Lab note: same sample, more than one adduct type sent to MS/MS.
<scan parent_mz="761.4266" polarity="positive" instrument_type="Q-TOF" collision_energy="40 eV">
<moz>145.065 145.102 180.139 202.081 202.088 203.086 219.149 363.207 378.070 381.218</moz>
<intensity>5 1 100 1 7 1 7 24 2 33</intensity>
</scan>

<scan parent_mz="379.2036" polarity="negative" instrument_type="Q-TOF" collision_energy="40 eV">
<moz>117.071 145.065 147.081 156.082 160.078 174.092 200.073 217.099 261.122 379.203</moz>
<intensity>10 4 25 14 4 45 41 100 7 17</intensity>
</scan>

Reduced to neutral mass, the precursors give 380.2097 from 761.4266 as [2M+H]+, 380.2109 from 379.2036 as [M-H]-.
Formula: C23H28N2O3
Fragments: from the [M-H]- precursor, 217.099 C12H13N2O2-; 200.073 C12H10NO2-; 174.092 C11H12NO-; 156.082 C11H10N-; 147.081 C10H11O-
Smiles: Cc1ccc(CC(CO)CNC(=O)CNC(=O)c2ccc3c(c2)CCC3)cc1
